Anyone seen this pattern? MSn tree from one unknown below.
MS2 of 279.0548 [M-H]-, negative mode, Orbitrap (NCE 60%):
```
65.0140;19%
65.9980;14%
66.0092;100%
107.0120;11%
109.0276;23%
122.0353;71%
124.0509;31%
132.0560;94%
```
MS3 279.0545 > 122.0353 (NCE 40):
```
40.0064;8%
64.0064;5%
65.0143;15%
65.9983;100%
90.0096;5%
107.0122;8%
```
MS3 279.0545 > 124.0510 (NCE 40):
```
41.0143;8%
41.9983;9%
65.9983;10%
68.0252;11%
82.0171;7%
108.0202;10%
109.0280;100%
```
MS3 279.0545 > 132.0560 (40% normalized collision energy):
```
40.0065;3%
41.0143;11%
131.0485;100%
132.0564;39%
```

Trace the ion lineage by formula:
C11H11N4O3S- -(C6H7NO2S)-> C5H4N3O-
C11H11N4O3S- -(C6H5NO2S)-> C5H6N3O-
Identify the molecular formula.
C11H12N4O3S
Which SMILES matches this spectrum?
COc1cc(NS(=O)(=O)c2ccc(N)cc2)ncn1
Name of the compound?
sulfamonomethoxine
